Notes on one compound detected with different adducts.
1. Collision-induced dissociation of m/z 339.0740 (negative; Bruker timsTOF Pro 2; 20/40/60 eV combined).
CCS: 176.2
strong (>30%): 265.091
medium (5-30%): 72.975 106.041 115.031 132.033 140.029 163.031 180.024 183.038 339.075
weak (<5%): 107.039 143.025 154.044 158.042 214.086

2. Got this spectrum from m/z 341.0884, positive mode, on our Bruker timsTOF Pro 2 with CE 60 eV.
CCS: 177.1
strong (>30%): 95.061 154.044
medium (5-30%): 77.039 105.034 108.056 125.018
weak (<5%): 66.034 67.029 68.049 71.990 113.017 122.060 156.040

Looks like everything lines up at 340.0813 from 339.0740 as [M-H]-; 340.0811 from 341.0884 as [M+H]+ neutral.
- Formula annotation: C14H14F2N4O2S
- For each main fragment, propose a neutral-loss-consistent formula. from the [M-H]- precursor, 180.024 C7H6N3OS-; 154.044 C6H8N3S-; 140.029 C5H6N3S-; 106.041 C5H4N3-; 72.975 C2HOS-
- Can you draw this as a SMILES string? Cc1cc(N)nc(SCC(=O)Nc2ccc(OC(F)F)cc2)n1
